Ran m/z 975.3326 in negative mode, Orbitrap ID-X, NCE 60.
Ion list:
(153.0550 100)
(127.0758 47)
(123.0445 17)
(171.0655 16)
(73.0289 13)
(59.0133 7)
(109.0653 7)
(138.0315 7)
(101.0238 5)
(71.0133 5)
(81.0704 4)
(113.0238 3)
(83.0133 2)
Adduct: [M+HCOO]-. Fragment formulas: 171.0655 C8H11O4-; 138.0315 C7H6O3-; 101.0238 C4H5O3-; 73.0289 C3H5O2-; 71.0133 C3H3O2-; 59.0133 C2H3O2-. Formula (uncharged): C42H58O23. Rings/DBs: 14. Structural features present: ester; alcohol; glycoside; benzene ring. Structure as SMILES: O(Cc1ccc(OC2OC(CO)C(O)C(O)C2O)cc1)C(=O)C(CC(=O)OCc1ccc(OC2OC(CO)C(O)C(O)C2O)cc1)(CC(C)C)OC1OC(COC(C)=O)C(O)C(O)C1O. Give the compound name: Gymnoside III. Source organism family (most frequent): Orchidaceae.
